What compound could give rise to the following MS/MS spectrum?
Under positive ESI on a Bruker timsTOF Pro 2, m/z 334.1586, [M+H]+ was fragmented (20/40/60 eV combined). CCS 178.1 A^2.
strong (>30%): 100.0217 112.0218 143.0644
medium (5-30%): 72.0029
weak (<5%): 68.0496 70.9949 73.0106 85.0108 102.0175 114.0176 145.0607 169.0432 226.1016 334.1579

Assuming [M+H]+, what neutral mass results? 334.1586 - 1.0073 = 333.1513 Da.
Elemental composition C17H23N3O2S (+0.7 ppm, RDBE 8), picked from 46 formulas within 10 ppm.
Breaking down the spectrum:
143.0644 C6H11N2S+, loss of C11H13NO2
112.0218 C5H6NS+, loss of C12H18N2O2
100.0217 C4H6NS+, loss of C13H18N2O2
Cleavage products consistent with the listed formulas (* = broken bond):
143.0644 *N(C)Cc1nc(C)cs1
112.0218 *Cc1nc(C)cs1
100.0217 *c1nc(C)cs1
The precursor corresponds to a C17H23N3O2S species with structure Cc1csc(CN(C)C(=O)NCC(C)Oc2ccccc2C)n1.
